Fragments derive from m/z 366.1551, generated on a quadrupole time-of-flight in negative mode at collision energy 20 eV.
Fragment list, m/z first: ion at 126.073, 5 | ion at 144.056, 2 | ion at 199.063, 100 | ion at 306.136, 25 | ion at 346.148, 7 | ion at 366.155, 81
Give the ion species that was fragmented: [M-H]-. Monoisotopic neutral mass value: 367.1620. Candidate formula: C17H20F3N5O. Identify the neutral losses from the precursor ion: FH (hydrogen fluoride) to 346.148. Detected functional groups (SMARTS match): urea, pyridine, pyrrolidine, pyrazole, trifluoromethyl. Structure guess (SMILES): CC1(C)C(C(F)(F)F)CCN1C(=O)NCc1ccnc(-n2cccn2)c1.
